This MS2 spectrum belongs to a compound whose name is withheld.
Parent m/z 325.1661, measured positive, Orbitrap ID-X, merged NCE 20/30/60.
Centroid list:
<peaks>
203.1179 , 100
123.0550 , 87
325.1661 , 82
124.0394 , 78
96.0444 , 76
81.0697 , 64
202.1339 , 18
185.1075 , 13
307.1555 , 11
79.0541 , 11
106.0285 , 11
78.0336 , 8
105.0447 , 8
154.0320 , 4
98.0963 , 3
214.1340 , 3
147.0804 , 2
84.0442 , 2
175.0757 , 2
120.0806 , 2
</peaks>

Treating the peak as [M+H]+ leaves a neutral of 325.1661 - 1.0073 = 324.1588 Da.
At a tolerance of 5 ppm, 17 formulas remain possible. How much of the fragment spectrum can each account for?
C9H22FN8O2P +0.3 ppm, 96%
C18H20N4O2 +0.6 ppm, 99%
C15H21FN4O3 -2.9 ppm, 97%
C16H25N2O3P -4.5 ppm, 93%
Final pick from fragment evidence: C18H20N4O2, at +0.6 ppm, RDBE 11.
Can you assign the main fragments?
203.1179 C12H15N2O+, loss of C6H6N2O
202.1339 C12H16N3+, loss of C6H5NO2
123.0550 C6H7N2O+, loss of C12H14N2O
96.0444 C5H6NO+, loss of C13H15N3O
81.0697 C6H9+, loss of C12H12N4O2
Assigned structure C1(NC(=O)c2ccccn2)CCCCC1NC(=O)c1ccccn1; molecular formula C18H20N4O2.
